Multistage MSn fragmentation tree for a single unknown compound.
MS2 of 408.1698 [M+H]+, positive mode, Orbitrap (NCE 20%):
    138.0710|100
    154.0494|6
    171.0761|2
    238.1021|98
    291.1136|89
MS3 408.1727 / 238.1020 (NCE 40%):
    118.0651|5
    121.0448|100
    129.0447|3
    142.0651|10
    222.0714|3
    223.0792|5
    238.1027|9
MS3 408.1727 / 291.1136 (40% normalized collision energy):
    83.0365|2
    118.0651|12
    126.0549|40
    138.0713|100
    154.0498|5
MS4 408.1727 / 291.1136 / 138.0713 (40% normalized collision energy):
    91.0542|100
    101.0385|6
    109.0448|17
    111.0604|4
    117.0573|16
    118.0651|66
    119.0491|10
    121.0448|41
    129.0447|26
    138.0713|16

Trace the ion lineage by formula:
C23H23FN3O3+, minus C7H10N2O3 gives C16H13FN+
C23H23FN3O3+, minus C8H7N gives C15H16FN2O3+, minus C7H7NO3 gives C8H9FN+
Which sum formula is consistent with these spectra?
C23H22FN3O3
Compound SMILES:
COc1cc(CCC(=O)NCC(c2ccc(F)cc2)c2c[nH]c3ccccc23)on1
